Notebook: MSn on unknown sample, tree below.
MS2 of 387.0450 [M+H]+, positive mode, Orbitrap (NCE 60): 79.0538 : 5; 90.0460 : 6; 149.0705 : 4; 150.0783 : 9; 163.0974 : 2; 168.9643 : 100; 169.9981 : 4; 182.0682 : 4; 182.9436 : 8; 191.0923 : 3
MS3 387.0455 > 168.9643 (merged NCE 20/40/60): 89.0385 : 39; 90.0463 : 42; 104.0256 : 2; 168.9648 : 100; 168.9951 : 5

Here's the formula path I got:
C17H16BrN4O2+ -(C10H10N4O2)-> C7H6Br+
1. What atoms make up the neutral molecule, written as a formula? C17H15BrN4O2
2. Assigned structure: O=C(Cn1c2c(c(=O)n3ncnc13)CCCC2)c1ccc(Br)cc1
